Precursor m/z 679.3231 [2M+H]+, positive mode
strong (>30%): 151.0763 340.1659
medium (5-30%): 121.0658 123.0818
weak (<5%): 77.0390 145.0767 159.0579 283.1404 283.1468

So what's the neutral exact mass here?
339.1583
Q: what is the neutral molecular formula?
C19H21N3O3
Functional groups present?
amide; methoxy; benzene ring; pyridine; imidazole
Connectivity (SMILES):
C(=O)(c1nc(C)n2ccccc12)N(C)Cc1cc(OC)ccc1OC
Assigned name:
N-[(2,5-dimethoxyphenyl)methyl]-N,3-dimethylimidazo[1,5-a]pyridine-1-carboxamide
Which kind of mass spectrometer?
Bruker timsTOF Pro 2
Collision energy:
stepped 20/40/60 eV
CCS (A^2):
249.2
